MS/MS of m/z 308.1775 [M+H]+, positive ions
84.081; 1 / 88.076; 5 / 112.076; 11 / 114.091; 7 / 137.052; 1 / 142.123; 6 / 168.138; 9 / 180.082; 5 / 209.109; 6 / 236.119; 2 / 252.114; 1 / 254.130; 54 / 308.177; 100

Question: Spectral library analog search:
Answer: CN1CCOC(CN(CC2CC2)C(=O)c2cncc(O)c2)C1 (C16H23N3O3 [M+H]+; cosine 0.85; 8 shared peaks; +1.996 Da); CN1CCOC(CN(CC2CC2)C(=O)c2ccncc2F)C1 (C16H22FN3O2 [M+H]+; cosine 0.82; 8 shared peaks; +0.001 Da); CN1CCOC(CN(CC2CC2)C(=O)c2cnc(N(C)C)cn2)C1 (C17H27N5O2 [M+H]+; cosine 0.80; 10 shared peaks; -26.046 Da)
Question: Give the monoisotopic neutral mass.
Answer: 307.1696
Question: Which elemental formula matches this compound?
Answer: C16H22FN3O2
Question: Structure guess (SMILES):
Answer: CN1CCOC(CN(CC2CC2)C(=O)c2ccc(F)cn2)C1
Question: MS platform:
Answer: Bruker timsTOF Pro 2
Question: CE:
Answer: 20 eV
Question: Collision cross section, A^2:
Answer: 168.6
